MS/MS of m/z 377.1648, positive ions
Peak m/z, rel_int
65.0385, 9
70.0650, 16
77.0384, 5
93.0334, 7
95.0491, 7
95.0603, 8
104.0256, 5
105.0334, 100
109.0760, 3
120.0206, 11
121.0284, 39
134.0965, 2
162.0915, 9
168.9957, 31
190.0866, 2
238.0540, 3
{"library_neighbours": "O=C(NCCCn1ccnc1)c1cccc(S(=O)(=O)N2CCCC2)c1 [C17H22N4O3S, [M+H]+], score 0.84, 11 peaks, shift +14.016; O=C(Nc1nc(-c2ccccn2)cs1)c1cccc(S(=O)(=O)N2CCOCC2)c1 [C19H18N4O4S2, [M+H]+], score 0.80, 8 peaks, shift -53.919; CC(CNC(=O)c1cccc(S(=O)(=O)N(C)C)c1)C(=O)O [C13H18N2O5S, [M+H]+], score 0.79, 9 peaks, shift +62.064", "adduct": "[M+H]+", "formula": "C18H24N4O3S", "fragments": "168.9957 C7H5O3S+; 162.0915 C10H12NO+; 109.0760 C6H9N2+; 105.0334 C7H5O+; 104.0256 C7H4O+; 95.0603 C5H7N2+; 77.0384 C6H5+; 70.0650 C4H8N+", "groups": "amide; sulfonamide; benzene ring; pyrrolidine; pyrazole", "smiles": "Cn1cc(CCCNC(=O)c2cccc(S(=O)(=O)N3CCCC3)c2)cn1", "instrument": "Orbitrap ID-X", "collision_energy": "60% (normalized)"}
